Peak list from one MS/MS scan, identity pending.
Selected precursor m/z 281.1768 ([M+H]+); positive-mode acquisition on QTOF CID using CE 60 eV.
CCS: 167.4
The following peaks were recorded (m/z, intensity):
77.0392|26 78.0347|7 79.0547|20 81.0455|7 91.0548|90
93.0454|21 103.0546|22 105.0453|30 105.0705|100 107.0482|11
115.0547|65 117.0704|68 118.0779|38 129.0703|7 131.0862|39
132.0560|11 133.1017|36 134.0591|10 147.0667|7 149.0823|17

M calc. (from [M+H]+): 281.1768 - 1.0073 = 280.1695 Da
How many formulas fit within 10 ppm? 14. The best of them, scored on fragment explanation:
C14H21FN4O -1.5 ppm, 100%
C17H20N4 +2.6 ppm, 100%
C16H25ClN2 -3.9 ppm, 80%
C16H24O4 +7.4 ppm, 72%
C14H24N4S -9.4 ppm, 100%
Tie-break: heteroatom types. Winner C17H20N4 (+2.6 ppm, RDBE 10); runner-up C14H24N4S needs more element kinds.
My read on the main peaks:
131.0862 C10H11+, loss of C7H10N4
117.0704 C9H9+, loss of C8H12N4
115.0547 C9H7+, loss of C8H14N4
105.0705 C8H9+, loss of C9H12N4
91.0548 C7H7+, loss of C10H14N4; benzyl/tropylium
ID: Cc1ccc(C(C)N(C)c2nc(C)cc(C#N)n2)c(C)c1  FORMULA: C17H20N4
